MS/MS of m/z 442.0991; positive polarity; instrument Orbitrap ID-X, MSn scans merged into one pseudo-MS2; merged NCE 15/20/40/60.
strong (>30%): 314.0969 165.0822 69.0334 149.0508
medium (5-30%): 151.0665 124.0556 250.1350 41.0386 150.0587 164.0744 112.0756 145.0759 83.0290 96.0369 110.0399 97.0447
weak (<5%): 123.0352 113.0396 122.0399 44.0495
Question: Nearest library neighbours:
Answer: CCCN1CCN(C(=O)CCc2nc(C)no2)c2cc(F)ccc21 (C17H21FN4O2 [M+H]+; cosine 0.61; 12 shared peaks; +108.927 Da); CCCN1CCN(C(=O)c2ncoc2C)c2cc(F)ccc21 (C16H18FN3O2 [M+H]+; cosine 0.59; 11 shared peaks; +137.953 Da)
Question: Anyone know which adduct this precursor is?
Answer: [M+H]+
Question: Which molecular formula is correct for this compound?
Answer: C19H21ClFN3O4S
Question: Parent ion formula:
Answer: C19H22ClFN3O4S+
Question: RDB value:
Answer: 10
Question: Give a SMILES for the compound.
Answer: c12ccc(F)cc1N(CCNC(=O)C(C)(C)Oc1ccc(Cl)cc1)S(=O)(=O)N2C
